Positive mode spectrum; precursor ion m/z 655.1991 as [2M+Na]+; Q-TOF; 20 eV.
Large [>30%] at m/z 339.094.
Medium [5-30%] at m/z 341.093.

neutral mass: 316.1046
formula: C17H17FN2OS
precursor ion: C34H34F2N4NaO2S2+
fragments: 339.094 C17H17FN2NaOS+
